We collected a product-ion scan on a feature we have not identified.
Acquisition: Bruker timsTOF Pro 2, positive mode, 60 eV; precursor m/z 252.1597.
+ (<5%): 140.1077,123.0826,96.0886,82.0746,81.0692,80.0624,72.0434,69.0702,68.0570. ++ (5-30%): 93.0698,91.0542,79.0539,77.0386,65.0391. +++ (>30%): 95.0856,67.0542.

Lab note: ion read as [M+H]+, so M = 252.1597 - 1.0073 = 251.1524 Da.
8 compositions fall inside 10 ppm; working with C14H21NO3 (+1.1 ppm; RDBE 5).
Product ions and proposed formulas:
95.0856 C7H11+, loss of C7H11NO3
93.0698 C7H9+, loss of C7H13NO3
91.0542 C7H7+, loss of C7H15NO3
79.0539 C6H7+, loss of C8H15NO3
77.0386 C6H5+, loss of C8H17NO3
67.0542 C5H7+, loss of C9H15NO3
65.0391 C5H5+, loss of C9H17NO3
Likely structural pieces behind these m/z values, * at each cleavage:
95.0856 *C1CCCCCC1*
93.0698 *C1CCCCCC1*
67.0542 *C1CC=CC1
65.0391 *C1CC=CC1
Taken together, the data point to 2-(cyclopent-3-ene-1-amido)cycloheptane-1-carboxylic acid (C14H21NO3; O=C(NC1CCCCCC1C(=O)O)C1CC=CC1).
